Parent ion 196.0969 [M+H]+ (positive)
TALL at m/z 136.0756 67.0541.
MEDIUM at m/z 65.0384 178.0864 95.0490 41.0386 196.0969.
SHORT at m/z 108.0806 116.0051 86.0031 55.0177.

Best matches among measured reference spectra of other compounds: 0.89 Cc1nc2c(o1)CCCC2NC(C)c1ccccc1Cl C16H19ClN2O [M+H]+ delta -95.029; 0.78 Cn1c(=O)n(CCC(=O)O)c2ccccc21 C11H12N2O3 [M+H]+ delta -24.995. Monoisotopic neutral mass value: 195.0895. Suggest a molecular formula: C10H13NO3. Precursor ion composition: C10H14NO3+. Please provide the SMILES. Cc1nc2c(o1)CCCC2CC(=O)O. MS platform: Orbitrap ID-X, MSn scans merged into one pseudo-MS2. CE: NCE 20/30/40/60 merged.
